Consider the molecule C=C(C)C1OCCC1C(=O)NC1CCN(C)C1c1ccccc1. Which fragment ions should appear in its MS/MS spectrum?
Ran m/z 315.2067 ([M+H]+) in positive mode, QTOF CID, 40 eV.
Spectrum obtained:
(91.055 8) C7H7+; (95.086 6) C7H11+; (97.066 5) C6H9O+; (115.055 6) C9H7+; (117.070 21) C9H9+
(129.070 30) C10H9+; (134.097 18) C9H12N+; (139.076 9) C8H11O2+; (146.097 12) C10H12N+; (158.097 20) C11H12N+
(160.112 100) C11H14N+; (203.118 22) C12H15N2O+
